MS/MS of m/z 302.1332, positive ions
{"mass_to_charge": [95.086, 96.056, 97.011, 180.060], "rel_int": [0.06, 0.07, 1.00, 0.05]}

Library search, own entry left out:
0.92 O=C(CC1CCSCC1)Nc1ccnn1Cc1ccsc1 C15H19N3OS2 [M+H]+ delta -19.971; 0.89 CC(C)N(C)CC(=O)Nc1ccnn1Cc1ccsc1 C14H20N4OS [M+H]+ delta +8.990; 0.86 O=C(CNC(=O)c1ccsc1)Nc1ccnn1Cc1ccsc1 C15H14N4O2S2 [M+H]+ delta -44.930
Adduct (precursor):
[M+H]+
Monoisotopic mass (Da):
301.1249
Possible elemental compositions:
C10H18F3N3O4 (+3.3 ppm), C16H19N3OS (+3.5 ppm), C9H16FN9S (+8.6 ppm); 31 CHNOPSFCl formulas within 10 ppm
Determine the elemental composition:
C16H19N3OS
What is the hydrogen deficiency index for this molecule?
9
Any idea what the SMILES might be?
c1cc(NC(=O)C2CC3CCC2C3)n(Cc2ccsc2)n1
Instrument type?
Bruker timsTOF Pro 2
CE:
40 eV
Collision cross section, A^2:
174.6
